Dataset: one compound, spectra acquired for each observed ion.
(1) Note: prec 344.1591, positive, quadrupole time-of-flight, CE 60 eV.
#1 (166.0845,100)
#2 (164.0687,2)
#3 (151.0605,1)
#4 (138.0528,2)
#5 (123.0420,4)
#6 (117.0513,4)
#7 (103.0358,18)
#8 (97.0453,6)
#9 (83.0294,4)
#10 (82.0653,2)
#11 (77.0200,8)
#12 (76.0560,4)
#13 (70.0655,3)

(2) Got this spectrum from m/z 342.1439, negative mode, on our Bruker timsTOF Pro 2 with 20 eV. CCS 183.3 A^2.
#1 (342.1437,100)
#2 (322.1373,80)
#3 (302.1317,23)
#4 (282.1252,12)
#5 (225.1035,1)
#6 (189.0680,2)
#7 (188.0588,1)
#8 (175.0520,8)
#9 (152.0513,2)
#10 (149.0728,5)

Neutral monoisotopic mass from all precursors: 343.1518 from 344.1591 as [M+H]+; 343.1512 from 342.1439 as [M-H]-.
1. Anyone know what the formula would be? C16H20F3N3O2
2. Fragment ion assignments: from the [M-H]- precursor, 322.1373 C16H18F2N3O2-; 302.1317 C16H17FN3O2-; 282.1252 C16H16N3O2-; 175.0520 C9H7N2O2-
3. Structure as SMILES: CNC(=O)c1cccc(NC(=O)CN2CCCC(C(F)(F)F)C2)c1
